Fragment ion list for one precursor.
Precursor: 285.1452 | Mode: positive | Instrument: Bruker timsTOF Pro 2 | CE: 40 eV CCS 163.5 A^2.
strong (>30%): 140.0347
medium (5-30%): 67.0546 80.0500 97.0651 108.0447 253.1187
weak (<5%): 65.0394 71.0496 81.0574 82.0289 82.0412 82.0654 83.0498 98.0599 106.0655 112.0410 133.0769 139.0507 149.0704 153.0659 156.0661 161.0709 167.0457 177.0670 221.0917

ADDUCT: [M+H]+
NEUTRAL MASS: 284.1372
FORMULA: C13H20N2O5
RDBE: 5
SMILES: COCc1cc(C(=O)N2CC(OC)CC2COC)no1
NAME: 3-[(2S,4S)-4-methoxy-2-(methoxymethyl)pyrrolidine-1-carbonyl]-5-(methoxymethyl)-1,2-oxazole
